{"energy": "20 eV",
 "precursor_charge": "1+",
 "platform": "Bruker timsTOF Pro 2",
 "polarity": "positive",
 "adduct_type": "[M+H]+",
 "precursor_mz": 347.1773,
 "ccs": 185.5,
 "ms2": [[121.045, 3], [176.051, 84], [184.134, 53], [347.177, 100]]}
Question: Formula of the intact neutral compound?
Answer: C19H23FN2O3
Question: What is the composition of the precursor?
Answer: C19H24FN2O3+
Question: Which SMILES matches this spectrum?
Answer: Fc1ccc(-c2cnc(CN3CCOCC4(CCOCC4)C3)o2)cc1
